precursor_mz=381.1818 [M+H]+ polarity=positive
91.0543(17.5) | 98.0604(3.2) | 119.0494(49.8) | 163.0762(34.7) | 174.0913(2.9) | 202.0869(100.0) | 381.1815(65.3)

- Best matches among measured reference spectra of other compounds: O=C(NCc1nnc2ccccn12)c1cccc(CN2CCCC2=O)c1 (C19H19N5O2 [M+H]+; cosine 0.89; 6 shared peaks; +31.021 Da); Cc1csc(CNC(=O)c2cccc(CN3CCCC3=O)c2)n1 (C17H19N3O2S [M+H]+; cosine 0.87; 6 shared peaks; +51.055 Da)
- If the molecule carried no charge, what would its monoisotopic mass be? 380.1736
- Provide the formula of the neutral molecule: C22H24N2O4
- Key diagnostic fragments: 91.0543 = benzyl/tropylium
- Which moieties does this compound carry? amide; lactam; benzene ring
- Identify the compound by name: N-[2-(2,3-dihydro-1,4-benzodioxin-6-yl)ethyl]-3-[(2-oxopyrrolidin-1-yl)methyl]benzamide
- Output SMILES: c1ccc(C(=O)NCCc2ccc3c(c2)OCCO3)cc1CN1CCCC1=O
- Instrument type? Bruker timsTOF Pro 2
- CE: stepped 20/40/60 eV
- CCS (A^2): 189.7
